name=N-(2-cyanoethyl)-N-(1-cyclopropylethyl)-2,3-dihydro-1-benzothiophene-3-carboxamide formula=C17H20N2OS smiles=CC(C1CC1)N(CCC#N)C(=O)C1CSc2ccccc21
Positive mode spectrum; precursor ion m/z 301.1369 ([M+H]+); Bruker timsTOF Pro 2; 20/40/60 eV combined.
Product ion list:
135.0273 : 100% [C8H7S+], 91.0551 : 19% [C7H7+], 301.1381 : 13% [C17H21N2OS+], 233.0754 : 11% [C12H13N2OS+], 122.0972 : 8% [C8H12N+], 139.1236 : 4% [C8H15N2+], 147.0271 : 2% [C9H7S+]
CCS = 165.6
